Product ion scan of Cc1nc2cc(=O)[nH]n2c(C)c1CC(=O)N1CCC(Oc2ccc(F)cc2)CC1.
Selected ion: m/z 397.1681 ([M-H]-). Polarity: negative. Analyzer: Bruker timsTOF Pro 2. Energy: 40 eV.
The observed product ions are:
111.025  100 = C6H4FO- | 120.045  6 = C7H6NO- | 147.056  35 = C8H7N2O- | 148.087  3 = C8H10N3- |
159.056  4 = C9H7N2O- | 174.067  69 = C9H8N3O- | 175.051  2 = C9H7N2O2- | 202.062  71 = C10H8N3O2- |
257.139  2 = C14H17N4O- | 271.120  7 = C14H15N4O2- | 285.136  6 | 397.170  31 = C21H22FN4O3-
CCS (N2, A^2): 190.4
